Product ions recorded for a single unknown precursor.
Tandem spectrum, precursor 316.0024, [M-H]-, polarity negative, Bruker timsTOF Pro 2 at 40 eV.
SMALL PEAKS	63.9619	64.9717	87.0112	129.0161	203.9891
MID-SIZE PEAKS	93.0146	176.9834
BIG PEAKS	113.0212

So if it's [M-H]-, the molecule itself is 316.0024 + 1.0073 = 317.0097 Da.
75 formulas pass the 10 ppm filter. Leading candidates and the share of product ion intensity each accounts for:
C8H8ClN7O3S -0.3 ppm, 100%
C8H7F4N3O4S +1.1 ppm, 100%
C13H10ClF2NO2S +2.5 ppm, 100%
C13H7N3O5S -3.0 ppm, 100%
Candidates C13H10ClF2NO2S and C13H7N3O5S explain the spectrum equally; C13H10ClF2NO2S is correct (+2.5 ppm, RDBE 8).
Peak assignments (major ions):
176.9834 C6H3F2O2S-, loss of C7H6ClN
113.0212 C6H3F2-, loss of C7H6ClNO2S
93.0146 C6H2F-, loss of C7H7ClFNO2S
Structural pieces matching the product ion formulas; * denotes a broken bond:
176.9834 *S(=O)(=O)c1ccc(F)c(F)c1
113.0212 *c1ccc(F)c(F)c1
Compound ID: N-[(2-chlorophenyl)methyl]-3,4-difluorobenzene-1-sulfonamide; molecular formula C13H10ClF2NO2S; SMILES O=S(=O)(NCc1ccccc1Cl)c1ccc(F)c(F)c1
